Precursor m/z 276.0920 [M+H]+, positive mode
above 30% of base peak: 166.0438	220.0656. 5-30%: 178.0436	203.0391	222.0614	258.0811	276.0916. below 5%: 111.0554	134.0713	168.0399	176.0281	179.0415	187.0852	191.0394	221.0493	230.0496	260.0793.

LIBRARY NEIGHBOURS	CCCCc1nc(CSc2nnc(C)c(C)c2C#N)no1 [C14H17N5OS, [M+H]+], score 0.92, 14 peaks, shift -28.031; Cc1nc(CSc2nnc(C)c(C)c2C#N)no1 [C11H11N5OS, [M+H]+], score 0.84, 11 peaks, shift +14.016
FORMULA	C12H13N5OS
SMILES	n1oc(CC)nc1CSc1nnc(C)c(C)c1C#N
INSTRUMENT	Bruker timsTOF Pro 2
COLLISION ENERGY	20 eV
CCS	160.9
